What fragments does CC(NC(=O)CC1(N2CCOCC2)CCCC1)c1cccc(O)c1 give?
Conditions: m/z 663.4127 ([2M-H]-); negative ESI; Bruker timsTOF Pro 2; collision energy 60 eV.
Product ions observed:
large (>30%): 331.2035 [C19H27N2O3-]. medium (5-30%): 119.0508 [C8H7O-] 178.0870 [C10H12NO2-] 244.1340 [C15H18NO2-].
Collision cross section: 252.0
